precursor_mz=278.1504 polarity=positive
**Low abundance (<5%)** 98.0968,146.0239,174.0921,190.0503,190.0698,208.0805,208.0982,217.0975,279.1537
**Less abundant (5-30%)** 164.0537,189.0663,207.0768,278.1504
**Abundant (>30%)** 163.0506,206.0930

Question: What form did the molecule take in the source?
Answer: [M+H]+
Question: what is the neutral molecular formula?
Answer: C14H19N3O3
Question: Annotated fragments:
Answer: 207.0768 C10H11N2O3+; 206.0930 C10H12N3O2+; 189.0663 C10H9N2O2+; 163.0506 C8H7N2O2+; 146.0239 C8H4NO2+
Question: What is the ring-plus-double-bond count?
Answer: 7
Question: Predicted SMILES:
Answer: c1ccc(C(=O)N2CCOCC2(C)C)cc1NC(N)=O
Question: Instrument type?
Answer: Bruker timsTOF Pro 2
Question: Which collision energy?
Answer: 20 eV
Question: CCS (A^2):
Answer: 164.0
